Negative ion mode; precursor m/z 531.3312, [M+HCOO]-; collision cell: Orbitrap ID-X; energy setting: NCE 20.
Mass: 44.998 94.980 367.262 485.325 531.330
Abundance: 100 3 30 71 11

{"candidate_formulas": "C31H47FOS (-0.3 ppm), C17H47N10O2PS (-2.4 ppm), C30H46O5 (-3.1 ppm), C23H46N6O3S (-4.6 ppm); 37 CHNOPSFCl formulas within 5 ppm", "formula": "C30H46O5", "fragments": "485.325 C30H45O5-, 367.262 C25H35O2-", "neutral_losses": "CH2O2 (formic acid from the adduct) to 485.325", "class": "Prenol lipids / Triterpenoids", "groups": "ketone; alcohol; steroid-type tetracycle", "name": "11-Anhydro-16-oxoalisol A", "smiles": "CC(CC(O)C(O)C(C)(C)O)C1=C2C=CC3C4(C)CCC(=O)C(C)(C)C4CCC3(C)C2(C)CC1=O"}
